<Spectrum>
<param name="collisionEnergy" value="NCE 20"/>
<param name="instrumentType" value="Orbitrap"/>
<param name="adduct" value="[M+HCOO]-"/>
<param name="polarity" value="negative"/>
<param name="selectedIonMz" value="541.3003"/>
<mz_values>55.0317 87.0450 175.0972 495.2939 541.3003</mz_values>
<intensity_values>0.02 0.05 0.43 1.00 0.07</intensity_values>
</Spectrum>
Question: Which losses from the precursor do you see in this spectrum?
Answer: CH2O2 (formic acid from the adduct) to 495.2939
Question: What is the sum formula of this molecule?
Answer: C27H44O8
Question: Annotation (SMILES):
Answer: CC(O)(CO)CCC(O)C(C)(O)C1CCC2(O)C3=CC(=O)C4CC(O)C(O)CC4(C)C3CCC12C
Question: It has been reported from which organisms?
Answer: Vitex glabrata, Chenopodium quinoa, Vitex pinnata, Vitex canescens
